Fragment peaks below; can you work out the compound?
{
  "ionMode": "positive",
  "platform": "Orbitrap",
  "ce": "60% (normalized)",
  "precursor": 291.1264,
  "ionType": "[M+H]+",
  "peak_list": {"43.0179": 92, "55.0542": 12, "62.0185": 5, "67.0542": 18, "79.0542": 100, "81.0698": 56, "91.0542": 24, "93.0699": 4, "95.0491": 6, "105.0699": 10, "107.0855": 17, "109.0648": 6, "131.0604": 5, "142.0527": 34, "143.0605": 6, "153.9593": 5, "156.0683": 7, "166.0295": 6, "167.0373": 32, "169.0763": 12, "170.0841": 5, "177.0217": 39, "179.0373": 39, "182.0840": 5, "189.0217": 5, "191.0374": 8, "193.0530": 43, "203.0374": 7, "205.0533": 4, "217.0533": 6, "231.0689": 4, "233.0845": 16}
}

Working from [M+H]+: M = 291.1264 - 1.0073 = 290.1191 Da.
Formula: C16H19ClN2O, +1.8 ppm, RDBE 8 (one of 16 candidates at 5 ppm).
Peak-by-peak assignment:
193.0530 C10H10ClN2+, loss of C6H10O
179.0373 C9H8ClN2+, loss of C7H12O
81.0698 C6H9+, loss of C10H11ClN2O
79.0542 C6H7+, loss of C10H13ClN2O
43.0179 C2H3O+, loss of C14H17ClN2
Annotation: Cc1c(N2C3CCC2CC(C)(O)C3)ccc(C#N)c1Cl, C16H19ClN2O
